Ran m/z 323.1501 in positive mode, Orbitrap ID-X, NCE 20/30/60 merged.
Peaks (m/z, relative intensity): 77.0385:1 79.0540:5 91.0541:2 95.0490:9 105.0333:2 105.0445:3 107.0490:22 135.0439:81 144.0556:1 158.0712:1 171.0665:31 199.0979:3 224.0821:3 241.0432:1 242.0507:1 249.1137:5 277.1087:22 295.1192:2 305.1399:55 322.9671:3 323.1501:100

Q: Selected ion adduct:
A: [M+H]+
Q: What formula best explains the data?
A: C18H18N4O2
Q: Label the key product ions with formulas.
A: 305.1399 C18H17N4O+, 277.1087 C16H13N4O+, 171.0665 C9H7N4+, 135.0439 C8H7O2+, 107.0490 C7H7O+
Q: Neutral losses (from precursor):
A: H2O (water) to 305.1399
Q: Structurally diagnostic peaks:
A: 135.0439 = methylenedioxybenzyl or methoxybenzoyl
Q: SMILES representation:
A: COc1ccccc1C(=O)Nc1cccn2nc(C3CCC3)nc12
Q: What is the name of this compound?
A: N-{2-CYCLOBUTYL-[1,2,4]TRIAZOLO[1,5-A]PYRIDIN-8-YL}-2-METHOXYBENZAMIDE
